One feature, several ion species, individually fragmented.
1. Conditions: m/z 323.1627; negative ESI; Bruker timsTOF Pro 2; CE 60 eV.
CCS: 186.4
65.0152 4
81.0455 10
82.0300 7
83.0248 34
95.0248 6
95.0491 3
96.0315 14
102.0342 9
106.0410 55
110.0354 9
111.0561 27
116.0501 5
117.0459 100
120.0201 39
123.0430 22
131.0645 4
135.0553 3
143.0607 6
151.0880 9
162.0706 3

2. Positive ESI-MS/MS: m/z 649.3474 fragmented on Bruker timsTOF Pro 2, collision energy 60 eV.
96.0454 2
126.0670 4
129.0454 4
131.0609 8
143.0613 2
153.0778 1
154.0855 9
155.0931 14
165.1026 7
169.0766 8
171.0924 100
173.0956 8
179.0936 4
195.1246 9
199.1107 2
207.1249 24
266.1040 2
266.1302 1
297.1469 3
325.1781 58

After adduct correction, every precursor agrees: 324.1700 from 323.1627 as [M-H]-; 324.1701 from 649.3474 as [2M+H]+.
MolecularFormula: C17H20N6O. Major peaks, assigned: from the [M-H]- precursor, 120.0201 C5H2N3O-; 117.0459 C7H5N2-; 111.0561 C5H7N2O-; 106.0410 C5H4N3-; 81.0455 C4H5N2-. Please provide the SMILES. CN(Cc1cc(=O)[nH]c(N)n1)C1CCN(c2ccc(C#N)cc2)C1.
